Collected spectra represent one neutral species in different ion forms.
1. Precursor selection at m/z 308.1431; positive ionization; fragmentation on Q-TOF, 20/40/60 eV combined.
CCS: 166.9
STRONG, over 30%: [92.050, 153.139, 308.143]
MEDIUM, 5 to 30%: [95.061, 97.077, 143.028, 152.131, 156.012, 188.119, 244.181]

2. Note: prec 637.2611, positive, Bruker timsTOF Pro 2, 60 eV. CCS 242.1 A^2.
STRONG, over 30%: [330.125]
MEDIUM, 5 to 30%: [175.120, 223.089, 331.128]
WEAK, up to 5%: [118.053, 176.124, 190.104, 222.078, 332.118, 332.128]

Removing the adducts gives 307.1358 from 308.1431 as [M+H]+; 307.1359 from 637.2611 as [2M+Na]+.
Determine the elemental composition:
C15H21N3O2S
Product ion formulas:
from the [M+H]+ precursor, 156.012 C6H6NO2S+, 153.139 C9H17N2+, 143.028 C5H7N2OS+, 97.077 C5H9N2+, 92.050 C6H6N+
Top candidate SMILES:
CC(C)Cn1c(S(=O)(=O)Cc2ccccn2)nc(C)c1C
